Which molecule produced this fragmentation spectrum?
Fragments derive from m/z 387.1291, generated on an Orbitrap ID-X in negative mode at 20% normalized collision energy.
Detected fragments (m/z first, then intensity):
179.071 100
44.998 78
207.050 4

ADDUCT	[M+HCOO]-
FORMULA	C16H22O8
SMILES	CCC(=O)c1ccc(OC2OC(CO)C(O)C(O)C2O)c(OC)c1
NAME	Praeroside
